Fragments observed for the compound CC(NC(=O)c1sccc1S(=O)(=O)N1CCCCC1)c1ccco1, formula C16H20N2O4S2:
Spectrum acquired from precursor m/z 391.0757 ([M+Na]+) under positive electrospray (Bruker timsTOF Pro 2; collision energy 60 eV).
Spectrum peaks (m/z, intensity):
67.0544 0.111; 82.0651 0.054; 95.0497 1.000; 160.0094 0.044; 248.9815 0.077
CCS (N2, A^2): 186.6
